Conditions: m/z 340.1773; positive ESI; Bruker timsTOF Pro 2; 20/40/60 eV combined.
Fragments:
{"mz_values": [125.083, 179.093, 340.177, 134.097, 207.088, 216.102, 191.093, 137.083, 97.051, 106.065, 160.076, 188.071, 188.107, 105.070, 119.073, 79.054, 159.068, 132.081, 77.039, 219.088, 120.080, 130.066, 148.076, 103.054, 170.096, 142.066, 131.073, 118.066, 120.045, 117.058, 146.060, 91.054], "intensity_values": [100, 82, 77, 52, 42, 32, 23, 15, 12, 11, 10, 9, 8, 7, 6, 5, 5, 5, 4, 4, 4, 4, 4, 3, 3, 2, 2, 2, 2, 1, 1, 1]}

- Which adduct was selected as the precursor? [M+H]+
- What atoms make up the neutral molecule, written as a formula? C18H21N5O2
- Predicted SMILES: CCc1cccc(N2CC(C(=O)N3CCCn4ncnc43)CC2=O)c1
